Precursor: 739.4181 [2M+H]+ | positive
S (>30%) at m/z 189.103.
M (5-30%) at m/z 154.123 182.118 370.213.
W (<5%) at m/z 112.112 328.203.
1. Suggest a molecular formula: C21H27N3O3
2. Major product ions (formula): 370.213 C21H28N3O3+, 189.103 C11H13N2O+, 182.118 C10H16NO2+, 154.123 C9H16NO+, 112.112 C7H14N+
3. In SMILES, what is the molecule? C1(C)CCC(NC(C)=O)(C(=O)Nc2cccc(-c3nc(C)c(C)o3)c2)CC1
4. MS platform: Bruker timsTOF Pro 2
5. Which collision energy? 40 eV
6. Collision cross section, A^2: 266.7
